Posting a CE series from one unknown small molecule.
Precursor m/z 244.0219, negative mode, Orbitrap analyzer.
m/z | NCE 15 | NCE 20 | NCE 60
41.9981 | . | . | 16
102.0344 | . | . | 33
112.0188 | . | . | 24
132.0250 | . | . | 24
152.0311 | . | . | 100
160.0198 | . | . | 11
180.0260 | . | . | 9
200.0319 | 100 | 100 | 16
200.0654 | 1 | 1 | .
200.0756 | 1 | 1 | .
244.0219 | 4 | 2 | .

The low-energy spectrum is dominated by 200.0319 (C9H5F3NO-), the high-energy spectrum by 152.0311 (C8H4F2N-).
Question: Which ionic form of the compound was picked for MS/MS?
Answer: [M-H]-
Question: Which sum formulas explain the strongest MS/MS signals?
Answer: 200.0319 C9H5F3NO-; 160.0198 C9H3FNO-; 152.0311 C8H4F2N-; 112.0188 C8H2N-; 102.0344 C7H4N-
Question: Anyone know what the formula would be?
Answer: C10H6F3NO3
Question: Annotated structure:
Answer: c1(C(F)(F)F)cc(C)nc2oc(C(=O)O)cc12
